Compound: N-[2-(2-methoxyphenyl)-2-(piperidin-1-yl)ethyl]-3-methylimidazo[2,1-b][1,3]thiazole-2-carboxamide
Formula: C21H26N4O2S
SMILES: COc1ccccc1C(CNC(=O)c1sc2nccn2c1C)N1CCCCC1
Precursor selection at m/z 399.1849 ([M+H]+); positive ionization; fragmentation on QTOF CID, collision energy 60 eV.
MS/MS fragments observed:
strong (>30%): 165.0124
medium (5-30%): 93.0451 95.9907 137.0173
weak (<5%): 86.0972 110.0064 111.0020 139.0327
